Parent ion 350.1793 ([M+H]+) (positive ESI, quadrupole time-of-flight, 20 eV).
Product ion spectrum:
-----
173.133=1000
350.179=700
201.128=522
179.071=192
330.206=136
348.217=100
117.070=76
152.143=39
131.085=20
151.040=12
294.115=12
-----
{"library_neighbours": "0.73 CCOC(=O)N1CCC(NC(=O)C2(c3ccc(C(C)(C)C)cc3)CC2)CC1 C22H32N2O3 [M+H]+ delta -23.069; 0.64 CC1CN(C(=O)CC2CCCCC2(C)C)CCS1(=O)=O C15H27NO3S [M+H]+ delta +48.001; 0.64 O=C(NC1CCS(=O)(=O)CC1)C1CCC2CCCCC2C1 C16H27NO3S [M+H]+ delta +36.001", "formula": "C19H27NO3S", "rdbe": "7", "smiles": "CC(C)(C)c1ccc(C2(C(=O)NCC3CCS(=O)(=O)C3)CC2)cc1"}
